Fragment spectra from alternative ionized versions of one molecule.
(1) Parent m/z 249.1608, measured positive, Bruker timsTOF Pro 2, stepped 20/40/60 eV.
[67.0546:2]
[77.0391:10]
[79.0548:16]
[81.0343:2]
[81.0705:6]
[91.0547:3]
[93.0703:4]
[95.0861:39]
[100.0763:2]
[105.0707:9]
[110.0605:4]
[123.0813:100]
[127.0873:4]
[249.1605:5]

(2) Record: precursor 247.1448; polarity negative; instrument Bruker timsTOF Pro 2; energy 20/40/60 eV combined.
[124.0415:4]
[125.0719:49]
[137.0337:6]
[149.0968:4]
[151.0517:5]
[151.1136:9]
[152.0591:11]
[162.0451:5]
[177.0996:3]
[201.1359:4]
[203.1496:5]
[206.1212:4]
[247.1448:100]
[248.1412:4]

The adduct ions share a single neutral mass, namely 248.1535 from 249.1608 as [M+H]+; 248.1521 from 247.1448 as [M-H]-.
Q: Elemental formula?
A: C14H20N2O2
Q: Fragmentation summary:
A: from the [M-H]- precursor, 162.0451 C8H6N2O2-, 152.0591 C7H8N2O2-, 151.0517 C7H7N2O2-, 137.0337 C6H5N2O2-, 125.0719 C6H9N2O-
Q: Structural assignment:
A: CCc1onc(C)c1NC(=O)C1CC12CCCC2
